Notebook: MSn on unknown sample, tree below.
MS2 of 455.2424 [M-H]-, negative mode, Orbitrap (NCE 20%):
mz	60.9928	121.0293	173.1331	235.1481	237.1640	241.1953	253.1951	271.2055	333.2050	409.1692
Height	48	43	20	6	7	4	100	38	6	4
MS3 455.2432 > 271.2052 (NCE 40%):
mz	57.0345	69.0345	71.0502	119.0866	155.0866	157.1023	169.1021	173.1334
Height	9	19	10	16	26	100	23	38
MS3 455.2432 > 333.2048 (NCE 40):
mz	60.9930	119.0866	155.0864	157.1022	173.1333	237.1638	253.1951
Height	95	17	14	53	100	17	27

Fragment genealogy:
C27H35O6- -(C8H8O5)-> C19H27O-
C27H35O6- -(C7H6O2)-> C20H29O4-
Formula	C27H36O6
Smiles	C=C1C(O)C(OC(=O)c2ccccc2)C2C(C)(C(=O)O)CCCC2(C)C1CCC(C)=CCO
